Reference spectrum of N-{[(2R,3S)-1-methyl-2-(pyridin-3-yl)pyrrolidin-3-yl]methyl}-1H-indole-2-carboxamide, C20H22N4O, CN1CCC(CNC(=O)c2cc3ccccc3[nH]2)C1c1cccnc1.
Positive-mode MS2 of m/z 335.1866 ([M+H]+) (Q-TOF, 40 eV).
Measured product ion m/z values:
80.050;7 C5H6N+
89.039;5 C7H5+
96.082;29 C6H10N+
106.066;2 C7H8N+
116.050;10 C8H6N+
118.066;6 C8H8N+
120.081;41 C8H10N+
130.066;12 C9H8N+
132.081;14 C9H10N+
144.045;100 C9H6NO+
144.082;3 C10H10N+
161.108;5 C10H13N2+
163.124;13 C10H15N2+
173.108;2 C11H13N2+
175.123;7 C11H15N2+
192.150;3 C11H18N3+
Ion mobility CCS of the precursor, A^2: 188.0
